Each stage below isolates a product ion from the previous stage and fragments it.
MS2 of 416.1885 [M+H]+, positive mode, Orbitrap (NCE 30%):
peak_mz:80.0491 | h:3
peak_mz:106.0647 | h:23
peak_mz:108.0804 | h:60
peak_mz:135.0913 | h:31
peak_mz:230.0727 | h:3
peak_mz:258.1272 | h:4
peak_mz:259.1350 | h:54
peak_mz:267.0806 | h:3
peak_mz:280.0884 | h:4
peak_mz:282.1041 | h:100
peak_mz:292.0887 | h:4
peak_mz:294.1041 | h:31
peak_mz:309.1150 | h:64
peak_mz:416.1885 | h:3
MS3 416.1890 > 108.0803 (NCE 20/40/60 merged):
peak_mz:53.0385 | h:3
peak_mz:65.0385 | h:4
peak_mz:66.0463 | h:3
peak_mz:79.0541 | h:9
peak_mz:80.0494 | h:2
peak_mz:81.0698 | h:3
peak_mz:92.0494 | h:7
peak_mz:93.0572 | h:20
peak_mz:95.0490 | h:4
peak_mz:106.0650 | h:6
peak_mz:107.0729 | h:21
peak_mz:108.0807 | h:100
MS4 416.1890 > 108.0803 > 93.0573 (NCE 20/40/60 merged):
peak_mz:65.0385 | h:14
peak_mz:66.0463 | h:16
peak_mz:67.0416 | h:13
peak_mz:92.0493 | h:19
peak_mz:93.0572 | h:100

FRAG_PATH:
C26H27ClN3+ -(C19H17ClN2)-> C7H10N+ -(CH3)-> C6H7N+
1. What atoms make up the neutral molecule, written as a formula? C26H26ClN3
2. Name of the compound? Rupatadine
3. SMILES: c1cc2c(cc1Cl)CCc1cccnc1C2=C1CCN(Cc2cncc(C)c2)CC1
